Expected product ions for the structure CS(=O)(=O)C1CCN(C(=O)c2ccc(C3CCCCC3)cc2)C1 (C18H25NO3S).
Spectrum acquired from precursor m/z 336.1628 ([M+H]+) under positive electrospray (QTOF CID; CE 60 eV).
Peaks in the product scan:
<pre>
    77.0388 ... 11 (C6H5+)
    79.0546 ... 9 (C6H7+)
    81.0700 ... 8 (C6H9+)
    91.0545 ... 100 (C7H7+)
    105.0338 ... 18 (C7H5O+)
    105.0702 ... 15 (C8H9+)
    115.0543 ... 12 (C9H7+)
    117.0701 ... 30 (C9H9+)
    129.0701 ... 8 (C10H9+)
    131.0861 ... 13 (C10H11+)
    159.1174 ... 8 (C12H15+)
    187.1121 ... 54 (C13H15O+)
</pre>
